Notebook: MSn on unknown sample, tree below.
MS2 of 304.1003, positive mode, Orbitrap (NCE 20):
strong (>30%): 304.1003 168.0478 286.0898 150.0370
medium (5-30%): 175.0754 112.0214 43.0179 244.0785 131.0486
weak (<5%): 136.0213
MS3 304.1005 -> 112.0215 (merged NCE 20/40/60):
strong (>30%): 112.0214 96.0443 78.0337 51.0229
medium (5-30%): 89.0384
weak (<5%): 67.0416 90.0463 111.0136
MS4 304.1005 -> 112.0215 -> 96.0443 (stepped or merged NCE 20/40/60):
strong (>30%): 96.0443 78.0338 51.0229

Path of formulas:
C16H18NO3S+ -(C11H12O3)-> C5H6NS+
{"adduct": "[M+H]+", "formula": "C16H17NO3S", "smiles": "n1ccccc1SCC(O)COc1ccc(C(C)=O)cc1"}
